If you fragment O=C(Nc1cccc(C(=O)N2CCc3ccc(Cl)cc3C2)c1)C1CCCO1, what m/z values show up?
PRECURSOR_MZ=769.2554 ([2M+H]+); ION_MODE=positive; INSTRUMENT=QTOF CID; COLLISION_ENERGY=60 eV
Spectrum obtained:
120.0449;63[C7H6NO+] 218.0828;725[C12H12NO3+] 287.0954;999[C16H16ClN2O+] 297.0797;28[C17H14ClN2O+] 385.1319;967[C21H22ClN2O3+]
